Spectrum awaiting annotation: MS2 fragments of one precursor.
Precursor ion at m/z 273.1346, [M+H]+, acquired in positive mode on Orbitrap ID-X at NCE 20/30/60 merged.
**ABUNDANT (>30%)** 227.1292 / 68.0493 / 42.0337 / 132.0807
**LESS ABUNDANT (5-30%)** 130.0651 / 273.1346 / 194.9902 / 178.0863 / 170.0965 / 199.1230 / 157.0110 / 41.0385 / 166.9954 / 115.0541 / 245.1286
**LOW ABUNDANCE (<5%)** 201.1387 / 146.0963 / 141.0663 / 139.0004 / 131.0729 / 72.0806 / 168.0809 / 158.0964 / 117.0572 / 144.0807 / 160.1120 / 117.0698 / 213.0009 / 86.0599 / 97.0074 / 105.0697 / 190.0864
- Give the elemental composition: C14H16N4O2
- Compound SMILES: c1(CN2Cc3ccccc3CC2C(=O)O)cn(C)nn1
